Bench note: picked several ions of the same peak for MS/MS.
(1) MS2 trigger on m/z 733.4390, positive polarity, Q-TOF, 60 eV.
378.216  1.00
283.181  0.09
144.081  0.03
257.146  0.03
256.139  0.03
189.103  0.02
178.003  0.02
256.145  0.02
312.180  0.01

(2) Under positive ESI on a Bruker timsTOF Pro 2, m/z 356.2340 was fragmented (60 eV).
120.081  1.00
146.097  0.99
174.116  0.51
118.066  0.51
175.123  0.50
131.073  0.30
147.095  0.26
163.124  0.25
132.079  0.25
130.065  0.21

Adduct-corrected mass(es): 355.2249 from 733.4390 as [2M+Na]+, 355.2267 from 356.2340 as [M+H]+.
Q: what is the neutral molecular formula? C21H29N3O2. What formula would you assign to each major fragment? from the [2M+Na]+ precursor, 378.216 C21H29N3NaO2+, 283.181 C18H23N2O+, 144.081 C10H10N+. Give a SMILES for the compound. CC(=O)N1CCN(c2ccccc2CNC(=O)C2CC23CCCC3)CC1. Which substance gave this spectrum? N-{[2-(4-acetylpiperazin-1-yl)phenyl]methyl}spiro[2.4]heptane-1-carboxamide.
